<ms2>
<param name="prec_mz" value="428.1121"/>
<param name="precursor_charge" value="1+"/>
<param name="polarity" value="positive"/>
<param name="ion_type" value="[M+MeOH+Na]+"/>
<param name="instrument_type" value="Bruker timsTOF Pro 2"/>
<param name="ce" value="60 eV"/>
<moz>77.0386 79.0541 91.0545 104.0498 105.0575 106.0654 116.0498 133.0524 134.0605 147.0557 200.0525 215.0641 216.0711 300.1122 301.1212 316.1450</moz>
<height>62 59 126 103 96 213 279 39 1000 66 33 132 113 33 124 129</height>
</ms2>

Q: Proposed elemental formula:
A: C17H18F3NO3S
Q: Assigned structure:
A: CS(=O)C1(CNC(=O)C2=Cc3ccccc3OC2C(F)(F)F)CCC1
Q: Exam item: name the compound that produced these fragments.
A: N-[(1-methanesulfinylcyclobutyl)methyl]-2-(trifluoromethyl)-2H-chromene-3-carboxamide
